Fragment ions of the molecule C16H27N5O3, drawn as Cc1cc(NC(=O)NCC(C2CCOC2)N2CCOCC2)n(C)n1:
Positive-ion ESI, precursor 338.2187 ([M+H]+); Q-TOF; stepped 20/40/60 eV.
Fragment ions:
88.075,5% 97.065,8% 100.076,52% 110.072,5% 112.087,78% 138.067,86% 155.082,6% 184.134,11% 201.161,18% 227.140,100%
251.151,12% 338.219,63%
CCS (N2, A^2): 183.7
